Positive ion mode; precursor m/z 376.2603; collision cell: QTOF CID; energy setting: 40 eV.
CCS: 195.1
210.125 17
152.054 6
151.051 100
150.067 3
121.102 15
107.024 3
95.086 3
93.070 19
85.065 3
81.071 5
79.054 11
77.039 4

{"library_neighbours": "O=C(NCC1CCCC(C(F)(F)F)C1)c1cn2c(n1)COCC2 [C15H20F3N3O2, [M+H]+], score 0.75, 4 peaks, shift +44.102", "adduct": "[M+H]+", "formula": "C21H33N3O3", "fragments": "210.125 C10H16N3O2+, 151.051 C7H7N2O2+, 121.102 C9H13+, 107.024 C5H3N2O+, 93.070 C7H9+, 81.071 C6H9+, 79.054 C6H7+, 77.039 C6H5+", "groups": "amide; imidazole", "smiles": "CCCN(C(=O)c1cn2c(n1)COCC2)C1CC(OCC)C12CCCCC2"}
